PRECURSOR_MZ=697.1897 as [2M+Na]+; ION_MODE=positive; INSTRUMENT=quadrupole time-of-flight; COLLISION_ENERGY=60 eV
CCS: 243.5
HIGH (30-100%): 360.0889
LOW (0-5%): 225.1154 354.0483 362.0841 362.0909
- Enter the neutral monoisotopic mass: 337.0997
- From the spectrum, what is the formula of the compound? C17H15N5OS
- The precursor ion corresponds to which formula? C34H30N10NaO2S2+
